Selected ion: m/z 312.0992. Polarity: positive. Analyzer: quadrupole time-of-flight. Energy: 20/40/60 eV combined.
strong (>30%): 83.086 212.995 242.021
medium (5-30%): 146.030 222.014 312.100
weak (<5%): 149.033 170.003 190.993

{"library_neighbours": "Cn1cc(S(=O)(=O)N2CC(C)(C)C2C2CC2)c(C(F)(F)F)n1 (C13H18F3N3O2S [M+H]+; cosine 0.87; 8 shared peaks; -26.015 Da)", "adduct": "[M+H]+", "candidate_formulas": "C11H16F3N3O2S (+1.3 ppm), C13H14F5NO2 (-8.2 ppm), C7H12F3N9S (+9.9 ppm); 51 CHNOPSFCl formulas within 10 ppm", "formula": "C11H16F3N3O2S", "rdbe": "4", "smiles": "Cn1cc(S(=O)(=O)N2CCCC2(C)C)c(C(F)(F)F)n1"}
